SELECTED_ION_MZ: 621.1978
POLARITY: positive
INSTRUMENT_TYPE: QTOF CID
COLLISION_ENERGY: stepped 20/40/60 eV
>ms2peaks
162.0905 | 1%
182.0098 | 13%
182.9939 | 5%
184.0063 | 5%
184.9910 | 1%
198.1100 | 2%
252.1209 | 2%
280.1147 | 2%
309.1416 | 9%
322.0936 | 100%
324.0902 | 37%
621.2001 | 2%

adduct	[2M+Na]+
neutral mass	299.1037
formula	C13H18ClN3O3
fragments	182.0098 C5H6ClN3NaO+
groups	carboxylic acid; amide; pyrazole; aryl chloride
smiles	Cn1cc(Cl)c(C(=O)NC2(CC(=O)O)CCCCC2)n1
